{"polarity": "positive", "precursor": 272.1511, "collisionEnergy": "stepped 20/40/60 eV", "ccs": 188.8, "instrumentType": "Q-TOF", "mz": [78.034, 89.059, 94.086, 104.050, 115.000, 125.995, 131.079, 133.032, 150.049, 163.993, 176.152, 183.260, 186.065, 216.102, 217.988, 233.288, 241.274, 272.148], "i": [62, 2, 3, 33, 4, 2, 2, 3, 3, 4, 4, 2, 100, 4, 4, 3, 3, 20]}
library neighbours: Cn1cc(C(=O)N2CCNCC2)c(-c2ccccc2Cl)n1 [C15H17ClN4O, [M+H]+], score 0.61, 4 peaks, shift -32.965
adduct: [M+H]+
neutral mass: 271.1433
candidate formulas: C14H17N5O (+1.9 ppm), C13H21NO5 (+6.8 ppm), C9H23FN3O3P (-8.4 ppm), C8H22ClN5O3 (+10.0 ppm); 14 CHNOPSFCl formulas within 10 ppm
formula: C14H17N5O
fragments: 216.102 C11H12N4O+; 186.065 C10H8N3O+; 104.050 C7H6N+; 78.034 C5H4N+
name: (3S)-1-[3-methyl-4-(1H-1,2,4-triazol-1-yl)benzoyl]pyrrolidin-3-amine
smiles: Cc1cc(C(=O)N2CCC(N)C2)ccc1-n1cncn1
